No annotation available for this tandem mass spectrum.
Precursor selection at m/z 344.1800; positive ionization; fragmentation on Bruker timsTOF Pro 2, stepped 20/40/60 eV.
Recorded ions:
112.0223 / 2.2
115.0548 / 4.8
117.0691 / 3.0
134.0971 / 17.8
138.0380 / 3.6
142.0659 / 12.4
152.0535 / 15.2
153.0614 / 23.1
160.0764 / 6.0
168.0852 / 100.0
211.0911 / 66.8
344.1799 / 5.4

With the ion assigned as [M+H]+, the free molecule has mass 344.1800 - 1.0073 = 343.1727.
Within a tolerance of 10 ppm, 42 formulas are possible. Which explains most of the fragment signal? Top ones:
C16H26FN3O2S -0.7 ppm, 94%
C19H25N3OS +2.6 ppm, 99%
C11H21N9O4 +3.1 ppm, 92%
C16H29N3OS2 -7.2 ppm, 90%
C19H25N3OS accounts for the largest share of fragment intensity and is selected (+2.6 ppm, RDBE 9).
Top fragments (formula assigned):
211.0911 C10H15N2OS+, loss of C9H11N
168.0852 C9H14NS+, loss of C10H12N2O
153.0614 C8H11NS+, loss of C11H15N2O
152.0535 C8H10NS+, loss of C11H16N2O
134.0971 C9H12N+, loss of C10H14N2OS
Record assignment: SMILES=c1(C(C)(C)C)csc(C(C)NC(=O)N2CCc3ccccc3C2)n1; formula=C19H25N3OS
